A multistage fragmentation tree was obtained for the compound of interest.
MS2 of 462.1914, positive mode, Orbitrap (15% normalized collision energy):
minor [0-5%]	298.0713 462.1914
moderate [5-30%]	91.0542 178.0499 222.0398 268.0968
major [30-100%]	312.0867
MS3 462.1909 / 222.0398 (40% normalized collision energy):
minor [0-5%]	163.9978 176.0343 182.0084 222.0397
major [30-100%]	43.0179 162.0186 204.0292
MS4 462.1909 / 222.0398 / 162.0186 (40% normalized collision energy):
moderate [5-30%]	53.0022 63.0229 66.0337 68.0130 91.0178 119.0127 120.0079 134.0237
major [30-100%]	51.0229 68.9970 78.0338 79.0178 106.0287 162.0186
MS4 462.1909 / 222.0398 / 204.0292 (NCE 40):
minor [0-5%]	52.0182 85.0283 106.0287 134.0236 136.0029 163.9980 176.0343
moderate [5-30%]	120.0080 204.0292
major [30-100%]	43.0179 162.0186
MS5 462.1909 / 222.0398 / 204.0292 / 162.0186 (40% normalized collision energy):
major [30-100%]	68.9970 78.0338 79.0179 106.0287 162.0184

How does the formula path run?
C27H28NO6+, minus C17H20O gives C10H8NO5+, minus C2H4O2 gives C8H4NO3+
C27H28NO6+, minus C17H20O gives C10H8NO5+, minus H2O gives C10H6NO4+, minus C2H2O gives C8H4NO3+
Adduct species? [M+H]+
MolecularFormula: C27H27NO6
Resolved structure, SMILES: C(CC)COc1ccccc1C1C(C(=O)OCc2ccccc2)=C(N)Oc2cc(C)oc(=O)c21
